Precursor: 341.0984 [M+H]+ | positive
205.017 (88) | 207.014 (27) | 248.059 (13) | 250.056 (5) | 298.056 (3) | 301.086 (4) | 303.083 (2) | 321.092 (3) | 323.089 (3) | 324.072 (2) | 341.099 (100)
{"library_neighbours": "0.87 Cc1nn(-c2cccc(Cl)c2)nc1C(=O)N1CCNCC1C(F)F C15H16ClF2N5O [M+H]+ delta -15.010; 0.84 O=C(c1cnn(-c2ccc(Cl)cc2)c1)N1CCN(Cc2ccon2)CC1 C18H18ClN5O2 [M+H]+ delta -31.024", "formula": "C15H15ClF2N4O", "fragments": "321.092 C15H15ClFN4O+; 301.086 C15H14ClN4O+; 248.059 C12H11ClN3O+; 205.017 C10H6ClN2O+", "neutral_losses": "FH (hydrogen fluoride) to 321.092", "smiles": "O=C(c1ccn(-c2ccccc2Cl)n1)N1CCNCC1C(F)F", "instrument": "Bruker timsTOF Pro 2", "collision_energy": "20 eV", "ccs": "173.9"}
